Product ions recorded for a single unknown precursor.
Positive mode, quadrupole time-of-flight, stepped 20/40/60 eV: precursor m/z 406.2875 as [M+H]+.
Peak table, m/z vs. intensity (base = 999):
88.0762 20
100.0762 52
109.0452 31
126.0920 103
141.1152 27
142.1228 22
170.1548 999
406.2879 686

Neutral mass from [M+H]+: 406.2875 - 1.0073 = 405.2802 Da.
Taking C23H36FN3O2 from the 25 candidates at 10 ppm (+2.6 ppm error, RDBE 7).
Fragments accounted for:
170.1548 C10H20NO+, loss of C13H17FN2O
126.0920 C7H12NO+, loss of C16H25FN2O
109.0452 C7H6F+, loss of C16H31N3O2; fluorobenzyl
100.0762 C5H10NO+, loss of C18H27FN2O; methylene-morpholinium
The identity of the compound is CCC(CC)C(C(=O)NC1CCN(Cc2ccc(F)cc2)CC1)N1CCOCC1, formula C23H36FN3O2.
